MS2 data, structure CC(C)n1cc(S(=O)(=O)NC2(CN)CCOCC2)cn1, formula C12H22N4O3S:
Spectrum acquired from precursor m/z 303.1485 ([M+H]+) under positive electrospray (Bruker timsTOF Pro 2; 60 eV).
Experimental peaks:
[97.065,100%]  [67.054,95%]  [79.054,78%]  [77.039,66%]  [81.057,35%]  [84.081,30%]  [69.069,27%]  [80.049,23%]  [68.050,21%]  [130.991,19%]  [94.066,14%]  [96.081,13%]  [82.065,10%]  [65.039,6%]  [80.053,5%]  [148.021,3%]  [92.056,2%]  [114.092,2%]  [65.041,2%]  [82.041,2%]
CCS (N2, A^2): 174.5
